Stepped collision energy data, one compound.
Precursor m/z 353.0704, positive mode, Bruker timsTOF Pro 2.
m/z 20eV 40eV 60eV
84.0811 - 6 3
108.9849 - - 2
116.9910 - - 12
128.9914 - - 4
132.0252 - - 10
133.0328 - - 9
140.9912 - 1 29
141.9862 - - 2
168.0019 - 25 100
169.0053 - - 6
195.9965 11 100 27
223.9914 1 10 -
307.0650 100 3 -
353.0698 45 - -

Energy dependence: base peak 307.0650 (C15H13ClFN2O2+) at low CE -> 168.0019 (C8H4ClFN+) at high CE.
{"adduct": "[M+H]+", "formula": "C16H14ClFN2O4", "smiles": "n1oc(C(=O)N2CCC(C)(C(=O)O)C2)cc1-c1cccc(Cl)c1F"}
